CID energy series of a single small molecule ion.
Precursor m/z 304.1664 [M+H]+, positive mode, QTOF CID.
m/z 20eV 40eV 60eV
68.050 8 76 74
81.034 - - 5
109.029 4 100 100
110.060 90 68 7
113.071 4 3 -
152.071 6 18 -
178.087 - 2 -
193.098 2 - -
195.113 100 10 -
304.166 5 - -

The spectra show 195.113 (C10H15N2O2+) as the strongest signal at low energy, with 109.029 (C6H5O2+) taking its place at high energy.
FRAGMENTS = 195.113 C10H15N2O2+; 152.071 C8H10NO2+; 110.060 C6H8NO+; 109.029 C6H5O2+; 68.050 C4H6N+
FORMULA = C16H21N3O3
SMILES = Cc1ccoc1C(=O)N1CCN(Cc2c(C)noc2C)CC1
